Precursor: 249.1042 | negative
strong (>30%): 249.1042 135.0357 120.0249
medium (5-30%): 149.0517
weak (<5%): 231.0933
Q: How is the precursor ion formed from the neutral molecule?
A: [M-H]-
Q: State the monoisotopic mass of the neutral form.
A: 250.1118
Q: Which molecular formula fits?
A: C13H15FN2O2
Q: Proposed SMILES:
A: N#Cc1c(F)cccc1NCC1(O)CCOCC1
Q: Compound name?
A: 2-fluoro-6-{[(4-hydroxyoxan-4-yl)methyl]amino}benzonitrile
Q: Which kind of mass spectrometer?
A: Bruker timsTOF Pro 2
Q: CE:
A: 20 eV
Q: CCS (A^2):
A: 165.5
